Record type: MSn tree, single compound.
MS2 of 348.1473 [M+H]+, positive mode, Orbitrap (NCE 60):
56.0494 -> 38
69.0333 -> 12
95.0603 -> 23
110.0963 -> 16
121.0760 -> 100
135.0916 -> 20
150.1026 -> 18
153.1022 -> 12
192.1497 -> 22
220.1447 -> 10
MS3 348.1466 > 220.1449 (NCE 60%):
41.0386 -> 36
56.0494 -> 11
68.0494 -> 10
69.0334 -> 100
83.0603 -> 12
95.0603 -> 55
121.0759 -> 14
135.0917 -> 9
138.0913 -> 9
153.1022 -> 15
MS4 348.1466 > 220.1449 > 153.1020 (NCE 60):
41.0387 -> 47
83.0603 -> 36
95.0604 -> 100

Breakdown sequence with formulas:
C18H23ClN3O2+ -(C6H5ClO)-> C12H18N3O+
Q: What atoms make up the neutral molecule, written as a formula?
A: C18H22ClN3O2
Q: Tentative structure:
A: Cc1cnn(CC2CN(C(=O)C(C)(C)Oc3ccc(Cl)cc3)C2)c1
